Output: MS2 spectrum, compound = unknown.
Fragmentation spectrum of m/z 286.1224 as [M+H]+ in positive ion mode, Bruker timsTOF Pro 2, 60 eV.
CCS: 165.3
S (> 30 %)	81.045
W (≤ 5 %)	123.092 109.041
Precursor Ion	C12H20N3O3S+
Formula	C12H19N3O3S
Groups	amide; sulfone; pyrazole
Smiles	CC(C)n1ccc(CC(=O)N2CC(S(C)(=O)=O)C2)n1
